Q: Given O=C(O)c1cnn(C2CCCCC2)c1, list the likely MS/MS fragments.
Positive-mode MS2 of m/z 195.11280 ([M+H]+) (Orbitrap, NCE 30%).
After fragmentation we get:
-----
#1 55.05400:44 [C4H7+]
#2 69.04441:9 [C3H5N2+]
#3 83.08518:48 [C6H11+]
#4 95.02364:4 [C4H3N2O+]
#5 113.03423:100 [C4H5N2O2+]
-----
